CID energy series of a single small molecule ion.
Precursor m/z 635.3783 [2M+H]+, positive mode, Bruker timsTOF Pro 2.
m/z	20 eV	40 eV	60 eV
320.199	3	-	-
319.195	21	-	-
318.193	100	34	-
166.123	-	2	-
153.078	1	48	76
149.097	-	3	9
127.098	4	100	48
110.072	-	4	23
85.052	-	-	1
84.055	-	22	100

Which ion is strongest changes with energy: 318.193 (C16H24N5O2+) at the low end, 84.055 (C3H6N3+) at the high end.
Q: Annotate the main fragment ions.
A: 318.193 C16H24N5O2+, 153.078 C6H9N4O+, 127.098 C5H11N4+, 110.072 C5H8N3+, 84.055 C3H6N3+
Q: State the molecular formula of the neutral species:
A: C16H23N5O2
Q: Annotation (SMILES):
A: Cn1cnnc1C(C)NC(=O)NCc1cccc(OCCC)c1
Q: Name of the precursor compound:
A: 3-[1-(4-methyl-4H-1,2,4-triazol-3-yl)ethyl]-1-[(3-propoxyphenyl)methyl]urea
